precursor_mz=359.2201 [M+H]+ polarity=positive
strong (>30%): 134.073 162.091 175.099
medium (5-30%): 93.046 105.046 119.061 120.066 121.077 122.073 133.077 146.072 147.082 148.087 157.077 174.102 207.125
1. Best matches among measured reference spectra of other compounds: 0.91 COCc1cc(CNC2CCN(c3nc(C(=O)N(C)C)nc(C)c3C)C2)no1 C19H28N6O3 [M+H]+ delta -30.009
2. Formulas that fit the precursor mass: C18H26N6O2 (+3.1 ppm), C23H28F2O (+5.6 ppm), C19H35O2PS (+9.2 ppm); 40 CHNOPSFCl formulas within 10 ppm
3. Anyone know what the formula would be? C18H26N6O2
4. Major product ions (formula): 175.099 C9H11N4+; 148.087 C8H10N3+; 134.073 C7H8N3+; 133.077 C8H9N2+; 93.046 C5H5N2+
5. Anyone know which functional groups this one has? amide; secondary amine; pyrrolidine; pyrimidine
6. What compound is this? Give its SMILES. Cc1cc(CNC2CCN(c3nc(C(=O)N(C)C)nc(C)c3C)C2)no1
7. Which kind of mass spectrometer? Bruker timsTOF Pro 2
8. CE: 60 eV
9. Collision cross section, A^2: 184.9
